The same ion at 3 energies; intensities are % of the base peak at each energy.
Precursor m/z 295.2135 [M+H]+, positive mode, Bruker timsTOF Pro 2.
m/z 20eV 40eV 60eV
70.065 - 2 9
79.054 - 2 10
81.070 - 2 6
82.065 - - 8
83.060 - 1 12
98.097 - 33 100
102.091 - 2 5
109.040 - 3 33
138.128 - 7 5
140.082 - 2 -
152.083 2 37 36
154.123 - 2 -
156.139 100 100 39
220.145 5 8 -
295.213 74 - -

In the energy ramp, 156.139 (C9H18NO+) starts as the base peak and 98.097 (C6H12N+) ends as it.
Question: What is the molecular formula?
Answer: C15H26N4O2
Question: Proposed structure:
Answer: COc1ccnc(N(C)CC2CCN(CC(C)O)CC2)n1
